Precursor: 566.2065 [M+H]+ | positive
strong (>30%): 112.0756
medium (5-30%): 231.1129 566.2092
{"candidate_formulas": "C31H28ClN7O2 (-0.1 ppm), C31H27F4N3O3 (+0.7 ppm), C23H37ClF5N3OS2 (+1.0 ppm), C20H38ClF6N3O2S2 (-1.0 ppm), C27H33ClF5NO4 (-4.6 ppm); 262 CHNOPSFCl formulas within 5 ppm", "formula": "C31H28ClN7O2", "rdbe": "21", "smiles": "CN(C)CC=CC(=O)Nc1cccc(C(=O)Nc2cccc(Nc3ncc(Cl)c(-c4c[nH]c5ccccc45)n3)c2)c1", "name": "THZ2", "instrument": "Orbitrap ID-X", "collision_energy": "NCE 20%"}
